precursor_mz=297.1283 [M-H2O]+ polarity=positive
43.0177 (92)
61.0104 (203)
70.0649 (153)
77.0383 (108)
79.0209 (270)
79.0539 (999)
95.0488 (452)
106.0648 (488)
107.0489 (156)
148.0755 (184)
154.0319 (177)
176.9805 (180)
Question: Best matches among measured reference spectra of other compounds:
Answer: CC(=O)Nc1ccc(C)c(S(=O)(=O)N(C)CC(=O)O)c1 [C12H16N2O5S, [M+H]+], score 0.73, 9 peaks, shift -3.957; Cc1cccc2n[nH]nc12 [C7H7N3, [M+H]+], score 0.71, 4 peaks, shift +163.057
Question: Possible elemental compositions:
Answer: C14H19F2N3O3 (-0.1 ppm), C16H23ClFNO2 (-2.3 ppm), C9H23ClFN7S (-4.5 ppm); 17 CHNOPSFCl formulas within 5 ppm
Question: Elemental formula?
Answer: C16H23ClFNO2
Question: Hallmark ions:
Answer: 77.0383 = phenyl
Question: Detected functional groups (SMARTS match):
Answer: alcohol; secondary amine; benzene ring; aryl fluoride; aryl chloride
Question: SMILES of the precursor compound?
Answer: OCC(NCC(O)c1ccc(F)cc1Cl)C1CCCCC1
Question: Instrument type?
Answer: Orbitrap ID-X
Question: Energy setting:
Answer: NCE 60
